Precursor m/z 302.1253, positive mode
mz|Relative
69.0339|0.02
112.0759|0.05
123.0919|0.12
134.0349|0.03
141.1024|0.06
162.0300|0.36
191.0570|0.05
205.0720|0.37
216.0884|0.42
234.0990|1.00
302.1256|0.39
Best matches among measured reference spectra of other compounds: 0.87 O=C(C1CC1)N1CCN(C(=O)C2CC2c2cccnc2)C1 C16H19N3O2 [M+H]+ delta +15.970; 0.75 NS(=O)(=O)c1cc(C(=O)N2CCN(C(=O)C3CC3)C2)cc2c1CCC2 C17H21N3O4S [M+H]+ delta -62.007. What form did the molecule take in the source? [M+H]+. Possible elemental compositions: C14H15N5O3 (+1.8 ppm), C10H23NO7S (-5.0 ppm), C9H15F4N5O2 (+6.1 ppm), C9H21F2N5S2 (-8.7 ppm); 33 CHNOPSFCl formulas within 10 ppm. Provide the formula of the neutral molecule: C14H15N5O3. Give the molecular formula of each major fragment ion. 234.0990 C10H12N5O2+, 216.0884 C10H10N5O+, 205.0720 C9H9N4O2+, 162.0300 C7H4N3O2+, 123.0919 C7H11N2+. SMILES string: O=C(c1ccc2[nH]c(=O)[nH]c2n1)N1CCN(C(=O)C2CC2)C1. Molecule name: 5-(3-cyclopropanecarbonylimidazolidine-1-carbonyl)-1H,2H,3H-imidazo[4,5-b]pyridin-2-one. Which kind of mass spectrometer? Bruker timsTOF Pro 2. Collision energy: 20 eV. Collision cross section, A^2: 166.6.
